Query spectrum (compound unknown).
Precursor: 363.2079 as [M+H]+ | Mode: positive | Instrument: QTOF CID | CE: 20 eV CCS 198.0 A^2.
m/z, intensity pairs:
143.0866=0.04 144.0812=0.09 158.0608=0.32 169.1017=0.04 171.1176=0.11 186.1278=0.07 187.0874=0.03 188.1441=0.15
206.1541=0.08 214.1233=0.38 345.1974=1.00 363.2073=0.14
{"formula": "C23H26N2O2", "name": "1-(6-methyl-1H-indole-2-carbonyl)-4-[(3-methylphenyl)methyl]piperidin-4-ol", "smiles": "Cc1cccc(CC2(O)CCN(C(=O)c3cc4ccc(C)cc4[nH]3)CC2)c1"}
